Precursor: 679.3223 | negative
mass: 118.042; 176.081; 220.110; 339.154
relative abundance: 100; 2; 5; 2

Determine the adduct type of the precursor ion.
[2M-H]-
Q: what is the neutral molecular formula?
C17H20N6O2
Q: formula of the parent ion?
C34H39N12O4-
Assigned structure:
CC1Cc2c(C(=O)NCCn3nnc4ccccc43)n[nH]c2C(C)O1
Instrument:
Bruker timsTOF Pro 2
Which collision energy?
60 eV
Collision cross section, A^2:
252.4
